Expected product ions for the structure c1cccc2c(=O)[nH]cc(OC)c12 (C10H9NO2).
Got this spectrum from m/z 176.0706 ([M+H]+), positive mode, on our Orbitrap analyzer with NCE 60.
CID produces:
<peaks>
1) pk 78.046 3
2) pk 86.003 5
3) pk 104.049 34
4) pk 105.033 5
5) pk 105.057 11
6) pk 132.045 3
7) pk 133.052 100
8) pk 161.047 37
</peaks>
